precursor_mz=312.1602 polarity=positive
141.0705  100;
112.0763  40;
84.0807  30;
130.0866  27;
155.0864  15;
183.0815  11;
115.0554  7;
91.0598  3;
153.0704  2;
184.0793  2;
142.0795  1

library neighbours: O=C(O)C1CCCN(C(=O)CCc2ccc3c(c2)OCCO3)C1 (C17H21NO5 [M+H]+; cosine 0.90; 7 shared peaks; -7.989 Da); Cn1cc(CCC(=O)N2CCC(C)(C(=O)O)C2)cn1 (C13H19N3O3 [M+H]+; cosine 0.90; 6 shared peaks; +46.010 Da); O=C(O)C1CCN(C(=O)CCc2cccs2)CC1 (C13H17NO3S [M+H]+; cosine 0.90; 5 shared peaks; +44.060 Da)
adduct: [M+H]+
candidate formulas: C14H24F3NOS (-0.5 ppm), C19H21NO3 (+2.5 ppm), C11H26ClN5OS (-5.6 ppm); 27 CHNOPSFCl formulas within 10 ppm
formula: C19H21NO3
fragments: 141.0705 C11H9+, 112.0763 C6H10NO+, 84.0807 C5H10N+
groups: carboxylic acid; amide; benzene ring; piperidine
smiles: c12ccccc1ccc(CCC(=O)N1CCCC(C(=O)O)C1)c2
instrument: Bruker timsTOF Pro 2
collision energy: 40 eV
ccs: 174.9
